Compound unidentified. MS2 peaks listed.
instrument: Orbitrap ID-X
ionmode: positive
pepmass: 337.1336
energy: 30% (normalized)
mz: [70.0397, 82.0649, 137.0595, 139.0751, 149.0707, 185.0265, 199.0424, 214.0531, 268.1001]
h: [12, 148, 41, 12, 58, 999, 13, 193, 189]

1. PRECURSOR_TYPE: [M+H]+
2. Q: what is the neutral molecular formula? C15H20N4O3S
3. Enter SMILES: CCOc1ccc(S(=O)(=O)N2CCC(n3ccnn3)CC2)cc1
